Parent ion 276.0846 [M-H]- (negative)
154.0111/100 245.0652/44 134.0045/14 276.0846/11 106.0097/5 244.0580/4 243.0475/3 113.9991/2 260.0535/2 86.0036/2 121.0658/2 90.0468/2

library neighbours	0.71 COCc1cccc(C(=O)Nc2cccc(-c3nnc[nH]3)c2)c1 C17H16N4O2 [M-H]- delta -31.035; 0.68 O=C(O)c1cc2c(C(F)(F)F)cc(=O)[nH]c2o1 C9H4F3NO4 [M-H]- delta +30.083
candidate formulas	C6H15F3N5O2P (+1.2 ppm), C15H13F2NO2 (+1.6 ppm), C18H15NS (-2.3 ppm), C12H14F3NO3 (-2.5 ppm), C7H17F2N3O4S (+3.9 ppm); 27 CHNOPSFCl formulas within 10 ppm
formula	C15H13F2NO2
fragments	245.0652 C14H9F2NO-; 244.0580 C14H8F2NO-; 154.0111 C7H2F2NO-; 134.0045 C7HFNO-; 106.0097 C6HFN-
rdbe	9
smiles	C(OC)c1cccc(C(=O)Nc2ccc(F)c(F)c2)c1
instrument	Bruker timsTOF Pro 2
collision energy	40 eV
ccs	171.7
